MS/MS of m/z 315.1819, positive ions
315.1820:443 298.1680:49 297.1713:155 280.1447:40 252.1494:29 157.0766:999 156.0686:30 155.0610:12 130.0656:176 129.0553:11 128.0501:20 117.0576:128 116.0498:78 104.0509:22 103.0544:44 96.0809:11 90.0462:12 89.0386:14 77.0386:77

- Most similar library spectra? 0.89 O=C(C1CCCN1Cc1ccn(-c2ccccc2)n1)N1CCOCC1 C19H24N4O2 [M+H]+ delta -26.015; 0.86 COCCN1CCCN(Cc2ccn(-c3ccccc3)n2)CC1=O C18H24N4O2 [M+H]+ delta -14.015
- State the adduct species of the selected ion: [M+H]+
- Neutral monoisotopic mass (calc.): 314.1743
- Formulas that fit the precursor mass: C8H24FN8O2P (+0.8 ppm), C17H22N4O2 (+1.1 ppm), C14H23FN4O3 (-2.5 ppm), C14H26N4O2S (-9.6 ppm); 29 CHNOPSFCl formulas within 10 ppm
- Elemental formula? C17H22N4O2
- What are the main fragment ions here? 297.1713 C17H21N4O+, 157.0766 C10H9N2+, 77.0386 C6H5+
- List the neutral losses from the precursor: H2O (water) to 297.1713
- Diagnostic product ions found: 77.0386 = phenyl
- Name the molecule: 2-{3-hydroxy-1-[(1-phenyl-1H-pyrazol-3-yl)methyl]piperidin-3-yl}acetamide
- Structure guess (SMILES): c1cc(CN2CCCC(O)(CC(N)=O)C2)nn1-c1ccccc1
- Which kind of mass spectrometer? Bruker timsTOF Pro 2
- Collision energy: 20/40/60 eV combined
- CCS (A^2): 175.8
